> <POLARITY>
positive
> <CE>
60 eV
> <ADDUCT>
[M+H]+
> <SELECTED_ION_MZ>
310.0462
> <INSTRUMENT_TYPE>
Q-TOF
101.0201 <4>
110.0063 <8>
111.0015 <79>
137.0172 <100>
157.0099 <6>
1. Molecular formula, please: C13H9F2N3O2S
2. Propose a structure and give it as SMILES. N(Cc1cn2ccsc2n1)C(=O)c1c(O)cc(F)cc1F
